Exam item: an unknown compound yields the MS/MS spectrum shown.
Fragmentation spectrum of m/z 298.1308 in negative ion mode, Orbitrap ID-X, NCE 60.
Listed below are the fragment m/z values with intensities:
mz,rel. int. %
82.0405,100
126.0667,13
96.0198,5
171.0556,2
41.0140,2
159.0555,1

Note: [M-H]- assumed; M = 298.1308 + 1.0073 = 299.1381 Da.
Entry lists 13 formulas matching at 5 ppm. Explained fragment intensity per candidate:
C15H17N5O2 -0.5 ppm, 100%
C12H21ClF3N3 +1.6 ppm, 97%
C10H20F3N5S -3.6 ppm, 97%
C10H17F4N5O +3.9 ppm, 100%
C12H18FN5O3 -4.3 ppm, 98%
Result: C15H17N5O2 (-0.5 ppm, RDBE 10). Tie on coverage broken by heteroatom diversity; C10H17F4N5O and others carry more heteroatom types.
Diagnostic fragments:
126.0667 C5H8N3O-, loss of C10H8N2O
82.0405 C3H4N3-, loss of C12H12N2O2
Suggested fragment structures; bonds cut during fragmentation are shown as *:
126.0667 *n1cc(CC(C)O)nn1
Final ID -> CC(O)Cc1cn(CCc2nc3ccccc3c(=O)[nH]2)nn1 | C15H17N5O2
